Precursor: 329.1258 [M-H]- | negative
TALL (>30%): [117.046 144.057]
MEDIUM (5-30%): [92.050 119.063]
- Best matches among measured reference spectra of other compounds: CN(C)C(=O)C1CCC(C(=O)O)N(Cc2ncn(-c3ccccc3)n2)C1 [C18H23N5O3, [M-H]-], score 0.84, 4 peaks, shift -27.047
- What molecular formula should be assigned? C16H18N4O4
- Any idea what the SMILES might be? C(NC(=O)c1ncn(-c2ccccc2)n1)(C(=O)O)C1CCCOC1
- Molecule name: 2-(oxan-3-yl)-2-[(1-phenyl-1H-1,2,4-triazol-3-yl)formamido]acetic acid
- Instrument: Bruker timsTOF Pro 2
- CE: 40 eV
- Collision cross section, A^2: 190.4
